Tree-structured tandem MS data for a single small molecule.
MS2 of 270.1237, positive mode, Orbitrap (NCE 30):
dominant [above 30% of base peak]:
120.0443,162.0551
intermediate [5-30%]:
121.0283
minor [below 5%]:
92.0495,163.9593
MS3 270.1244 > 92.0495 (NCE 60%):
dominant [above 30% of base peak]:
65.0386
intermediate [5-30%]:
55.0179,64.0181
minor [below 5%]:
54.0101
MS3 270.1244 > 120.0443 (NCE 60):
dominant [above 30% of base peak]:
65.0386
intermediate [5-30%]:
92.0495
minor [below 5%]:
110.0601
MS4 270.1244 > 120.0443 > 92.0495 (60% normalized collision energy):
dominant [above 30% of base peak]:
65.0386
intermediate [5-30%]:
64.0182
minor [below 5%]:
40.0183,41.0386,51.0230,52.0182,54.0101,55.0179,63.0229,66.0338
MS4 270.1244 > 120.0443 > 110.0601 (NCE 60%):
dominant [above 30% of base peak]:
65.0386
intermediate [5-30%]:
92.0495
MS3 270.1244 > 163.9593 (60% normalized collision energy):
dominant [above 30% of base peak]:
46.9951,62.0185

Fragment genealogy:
C15H16N3O2+ -(C9H10N2O2)-> C6H6N+
C15H16N3O2+ -(C8H10N2O)-> C7H6NO+ -(CO)-> C6H6N+
PRECURSOR_TYPE: [M+H]+
What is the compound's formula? C15H15N3O2
What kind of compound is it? Benzenoids > Benzene and substituted derivatives > Anilides
State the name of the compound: Tacedinaline
Inferred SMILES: CC(=O)Nc1ccc(C(=O)Nc2ccccc2N)cc1
